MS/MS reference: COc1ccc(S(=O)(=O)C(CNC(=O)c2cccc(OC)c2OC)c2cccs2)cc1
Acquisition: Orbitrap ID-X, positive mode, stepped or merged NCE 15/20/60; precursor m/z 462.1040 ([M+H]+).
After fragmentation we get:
122.036 = 13 C7H6O2+, 150.031 = 3 C8H6O3+, 165.054 = 100 C9H9O3+, 168.042 = 4, 290.085 = 86 C15H16NO3S+, 462.103 = 5 C22H24NO6S2+
